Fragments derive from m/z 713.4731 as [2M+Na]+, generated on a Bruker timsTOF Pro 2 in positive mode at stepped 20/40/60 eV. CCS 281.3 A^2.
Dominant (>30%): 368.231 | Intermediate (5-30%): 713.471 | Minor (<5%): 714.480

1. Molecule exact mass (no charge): 345.2416
2. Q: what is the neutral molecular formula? C20H31N3O2
